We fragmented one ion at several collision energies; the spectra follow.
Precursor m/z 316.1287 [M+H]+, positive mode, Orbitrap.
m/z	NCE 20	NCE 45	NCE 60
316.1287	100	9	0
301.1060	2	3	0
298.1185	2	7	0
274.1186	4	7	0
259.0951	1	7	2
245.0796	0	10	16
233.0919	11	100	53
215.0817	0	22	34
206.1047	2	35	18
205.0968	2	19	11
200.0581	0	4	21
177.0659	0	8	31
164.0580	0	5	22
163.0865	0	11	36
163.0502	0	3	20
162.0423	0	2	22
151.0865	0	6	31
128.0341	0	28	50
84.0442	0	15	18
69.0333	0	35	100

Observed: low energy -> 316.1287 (C16H18N3O4+) base peak; high energy -> 69.0333 (C4H5O+) base peak.
{"fragments": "233.0919 C12H13N2O3+, 215.0817 C12H11N2O2+, 206.1047 C11H14N2O2+, 205.0968 C11H13N2O2+, 200.0581 C11H8N2O2+, 177.0659 C9H9N2O2+, 164.0580 C8H8N2O2+, 163.0865 C9H11N2O+", "formula": "C16H17N3O4", "smiles": "o1nc(C(=O)Nc2ccc(N3CCCC3=O)c(OC)c2)cc1C"}
